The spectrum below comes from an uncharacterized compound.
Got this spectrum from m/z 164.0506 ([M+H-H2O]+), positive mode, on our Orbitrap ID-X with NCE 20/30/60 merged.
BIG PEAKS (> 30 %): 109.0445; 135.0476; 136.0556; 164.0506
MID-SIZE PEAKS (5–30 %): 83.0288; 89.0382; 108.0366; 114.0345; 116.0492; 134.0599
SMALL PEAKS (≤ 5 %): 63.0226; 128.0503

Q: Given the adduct [M+H-H2O]+, what is the neutral mass? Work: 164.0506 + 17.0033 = 181.0539 Da.
Neutral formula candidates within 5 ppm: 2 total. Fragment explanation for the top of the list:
C9H8FNO2 -0.1 ppm, 94%
Assigned: C9H8FNO2; ppm error -0.1; rings + double bonds 6.
Going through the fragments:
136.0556 C8H7FN+, loss of carbon monoxide (CO)
135.0476 C8H6FN+, loss of CHO
128.0503 C6H7FNO+, loss of C3
116.0492 C8H6N+, loss of CHFO
108.0366 C7H5F+, loss of C2H2NO
63.0226 C5H3+, loss of C4H4FNO
Verdict: O=C(O)C1(c2ccc(F)cn2)CC1 (formula C9H8FNO2).
